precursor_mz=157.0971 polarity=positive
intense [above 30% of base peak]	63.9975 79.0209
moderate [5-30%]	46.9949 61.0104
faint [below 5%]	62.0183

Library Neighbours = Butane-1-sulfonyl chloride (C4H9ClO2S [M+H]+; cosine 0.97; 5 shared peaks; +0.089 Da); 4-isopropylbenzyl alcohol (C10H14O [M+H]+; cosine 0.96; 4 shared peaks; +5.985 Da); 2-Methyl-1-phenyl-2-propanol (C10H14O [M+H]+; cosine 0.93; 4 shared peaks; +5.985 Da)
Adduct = [M+H]+
Candidate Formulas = C7H12N2O2 (-0.3 ppm)
Formula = C7H12N2O2
Instrument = Orbitrap ID-X
Collision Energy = merged NCE 15/20/60
